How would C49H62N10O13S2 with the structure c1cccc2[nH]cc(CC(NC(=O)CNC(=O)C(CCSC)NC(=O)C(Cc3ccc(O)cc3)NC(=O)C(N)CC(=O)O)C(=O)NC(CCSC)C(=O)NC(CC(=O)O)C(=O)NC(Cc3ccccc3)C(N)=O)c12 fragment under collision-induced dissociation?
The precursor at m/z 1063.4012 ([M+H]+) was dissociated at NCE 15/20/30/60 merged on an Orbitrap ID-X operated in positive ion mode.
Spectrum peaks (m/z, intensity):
peak	Product m/z	norm. int.
1	56.050	295
2	61.011	321
3	85.040	375
4	91.054	428
5	104.053	416
6	107.049	213
7	120.081	277
8	130.065	534
9	132.081	746
10	136.076	953
11	146.060	478
12	159.092	1000
13	169.077	270
14	170.061	272
15	187.088	312
16	251.104	409
